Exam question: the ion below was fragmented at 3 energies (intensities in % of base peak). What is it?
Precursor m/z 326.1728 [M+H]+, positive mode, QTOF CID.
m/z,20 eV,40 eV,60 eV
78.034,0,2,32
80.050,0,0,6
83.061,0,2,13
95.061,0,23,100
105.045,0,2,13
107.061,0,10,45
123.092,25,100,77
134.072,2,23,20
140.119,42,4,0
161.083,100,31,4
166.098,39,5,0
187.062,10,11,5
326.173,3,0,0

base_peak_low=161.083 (C8H9N4+); base_peak_high=95.061 (C5H7N2+)
1. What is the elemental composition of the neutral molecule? C16H19N7O
2. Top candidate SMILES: C(=O)(Nc1cnn(-c2ccccn2)c1)NC(C)Cc1cc(C)[nH]n1
3. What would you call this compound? 3-[1-(5-methyl-1H-pyrazol-3-yl)propan-2-yl]-1-[1-(pyridin-2-yl)-1H-pyrazol-4-yl]urea
